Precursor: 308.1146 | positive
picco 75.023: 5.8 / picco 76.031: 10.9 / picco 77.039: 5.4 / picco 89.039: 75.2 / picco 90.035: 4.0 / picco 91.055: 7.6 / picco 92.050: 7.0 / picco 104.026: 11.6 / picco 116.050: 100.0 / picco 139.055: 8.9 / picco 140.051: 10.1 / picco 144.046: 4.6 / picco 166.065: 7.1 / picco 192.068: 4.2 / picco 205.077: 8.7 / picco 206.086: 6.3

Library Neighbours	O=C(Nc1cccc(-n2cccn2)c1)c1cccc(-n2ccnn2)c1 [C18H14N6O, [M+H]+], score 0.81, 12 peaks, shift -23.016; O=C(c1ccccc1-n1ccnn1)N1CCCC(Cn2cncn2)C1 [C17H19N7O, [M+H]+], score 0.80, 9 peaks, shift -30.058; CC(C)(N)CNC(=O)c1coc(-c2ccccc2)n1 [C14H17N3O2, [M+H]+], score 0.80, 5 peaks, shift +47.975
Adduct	[M+H]+
Formula	C16H13N5O2
Fragments	166.065 C12H8N+, 89.039 C7H5+, 76.031 C6H4+
Diagnostic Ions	77.039 = phenyl
Smiles	NC(=O)c1cccc(NC(=O)c2ccccc2-n2ccnn2)c1
Name	N-(3-carbamoylphenyl)-2-(1H-1,2,3-triazol-1-yl)benzamide
Instrument	Bruker timsTOF Pro 2
Collision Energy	60 eV
Ccs	162.0
